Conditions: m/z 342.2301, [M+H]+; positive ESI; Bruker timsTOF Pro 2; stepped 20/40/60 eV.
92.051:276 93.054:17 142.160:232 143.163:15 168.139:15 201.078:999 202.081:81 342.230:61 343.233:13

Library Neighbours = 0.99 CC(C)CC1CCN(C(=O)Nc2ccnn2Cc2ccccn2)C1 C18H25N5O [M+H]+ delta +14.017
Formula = C19H27N5O
Groups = urea, pyridine, pyrazole
Name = 4-(propan-2-yl)-N-{1-[(pyridin-2-yl)methyl]-1H-pyrazol-5-yl}azepane-1-carboxamide
Smiles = CC(C)C1CCCN(C(=O)Nc2ccnn2Cc2ccccn2)CC1
